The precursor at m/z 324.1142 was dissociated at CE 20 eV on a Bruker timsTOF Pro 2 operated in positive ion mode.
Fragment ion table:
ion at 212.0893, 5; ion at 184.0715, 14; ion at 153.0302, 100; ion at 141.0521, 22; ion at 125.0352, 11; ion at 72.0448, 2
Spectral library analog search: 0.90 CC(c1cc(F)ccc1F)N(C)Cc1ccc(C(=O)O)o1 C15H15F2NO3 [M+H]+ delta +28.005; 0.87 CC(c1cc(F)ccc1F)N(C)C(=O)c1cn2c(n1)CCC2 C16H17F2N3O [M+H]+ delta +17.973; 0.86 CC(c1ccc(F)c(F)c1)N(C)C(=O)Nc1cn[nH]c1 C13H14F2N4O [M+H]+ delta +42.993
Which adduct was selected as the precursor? [M+H]+
Which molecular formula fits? C15H15F2N3O3
Proposed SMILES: CC(c1ccc(F)c(F)c1)N(C)C(=O)Cn1[nH]c(=O)ccc1=O
